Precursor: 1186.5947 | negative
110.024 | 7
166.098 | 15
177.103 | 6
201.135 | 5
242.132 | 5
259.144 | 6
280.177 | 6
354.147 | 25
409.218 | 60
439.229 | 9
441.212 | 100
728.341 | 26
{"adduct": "[M-H]-", "formula": "C54H85N13O15S", "fragments": "110.024 C5H4NO2-", "class": "Hybrid peptides", "smiles": "CCC(C)C(NC(=O)C(Cc1ccccc1)NC(=O)C(C)NC(=O)C(CC(=O)O)NC(=O)C(CCCCN)NC(=O)C(CO)NC(=O)C1CCCN1C(=O)C1CCC(=O)N1)C(=O)NCC(=O)NC(CC(C)C)C(=O)NC(CCSC)C(N)=O", "name": "Eledoisin", "instrument": "Orbitrap ID-X", "collision_energy": "NCE 20/30/60 merged"}
